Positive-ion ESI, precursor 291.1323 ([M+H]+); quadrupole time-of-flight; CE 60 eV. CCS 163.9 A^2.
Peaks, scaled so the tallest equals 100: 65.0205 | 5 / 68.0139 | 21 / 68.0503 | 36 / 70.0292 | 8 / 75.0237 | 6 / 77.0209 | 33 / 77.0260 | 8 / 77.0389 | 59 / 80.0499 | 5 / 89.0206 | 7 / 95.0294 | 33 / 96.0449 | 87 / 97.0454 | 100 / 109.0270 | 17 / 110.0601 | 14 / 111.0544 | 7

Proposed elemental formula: C13H17F3N2O2. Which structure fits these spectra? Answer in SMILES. CCc1noc(C)c1C(=O)NC(C)(C1CC1)C(F)(F)F.
